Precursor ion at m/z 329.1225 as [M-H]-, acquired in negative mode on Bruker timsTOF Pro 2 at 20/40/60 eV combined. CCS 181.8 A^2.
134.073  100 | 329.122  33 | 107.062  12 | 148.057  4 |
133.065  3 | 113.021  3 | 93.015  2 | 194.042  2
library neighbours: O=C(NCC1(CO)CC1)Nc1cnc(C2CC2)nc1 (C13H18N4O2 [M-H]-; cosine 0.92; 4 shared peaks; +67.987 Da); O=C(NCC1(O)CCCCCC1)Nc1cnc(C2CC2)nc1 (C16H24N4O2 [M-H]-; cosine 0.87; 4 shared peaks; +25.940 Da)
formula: C17H16F2N4O
groups: urea, benzene ring, pyrimidine, aryl fluoride
smiles: O=C(Nc1cnc(C2CC2)nc1)N1CCc2c(F)ccc(F)c2C1
